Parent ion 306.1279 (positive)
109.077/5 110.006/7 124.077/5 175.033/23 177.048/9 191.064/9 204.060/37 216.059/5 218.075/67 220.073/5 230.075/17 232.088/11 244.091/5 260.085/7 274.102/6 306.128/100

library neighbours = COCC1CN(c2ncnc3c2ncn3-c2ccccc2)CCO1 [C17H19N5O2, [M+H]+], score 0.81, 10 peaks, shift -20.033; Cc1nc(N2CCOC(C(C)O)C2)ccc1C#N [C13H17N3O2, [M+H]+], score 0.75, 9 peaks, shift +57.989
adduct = [M+H]+
candidate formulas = C15H19N3O2S (+2.7 ppm), C10H20ClN7S (+5.5 ppm), C10H19F4N3OS (+7.0 ppm); 40 CHNOPSFCl formulas within 10 ppm
formula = C15H19N3O2S
fragments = 230.075 C12H12N3S+; 218.075 C11H12N3S+; 204.060 C10H10N3S+; 177.048 C9H9N2S+; 175.033 C9H7N2S+
groups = methoxy; morpholine; thiophene; pyrimidine
smiles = COCC1CN(c2cc(C)nc(-c3cccs3)n2)CCO1
instrument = Bruker timsTOF Pro 2
collision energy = 40 eV
ccs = 172.5
